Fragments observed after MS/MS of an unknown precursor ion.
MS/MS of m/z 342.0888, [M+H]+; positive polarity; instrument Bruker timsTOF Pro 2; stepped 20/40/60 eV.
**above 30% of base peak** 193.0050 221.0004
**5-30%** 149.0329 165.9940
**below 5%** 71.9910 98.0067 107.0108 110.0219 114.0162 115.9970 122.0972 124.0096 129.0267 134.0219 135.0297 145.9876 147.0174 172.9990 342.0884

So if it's [M+H]+, the molecule itself is 342.0888 - 1.0073 = 341.0815 Da.
Mass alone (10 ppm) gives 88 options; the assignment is C15H14F3N3OS, error +1.6 ppm, RDBE 9.
Fragment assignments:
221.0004 C7H4F3N2OS+, loss of C8H11N
193.0050 C6H4F3N2S+, loss of C9H11NO
149.0329 C5H4F3N2+, loss of C10H11NOS
147.0174 C5H2F3N2+, loss of C10H13NOS
Give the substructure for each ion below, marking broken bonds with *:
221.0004 *C(=O)CSc1nccc(C(F)(F)F)n1
193.0050 *CSc1nccc(C(F)(F)F)n1
149.0329 *c1nccc(C(F)(F)F)n1
147.0174 *c1nccc(C(F)(F)F)n1
Output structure Cc1ccc(NC(=O)CSc2nccc(C(F)(F)F)n2)c(C)c1, formula C15H14F3N3OS.
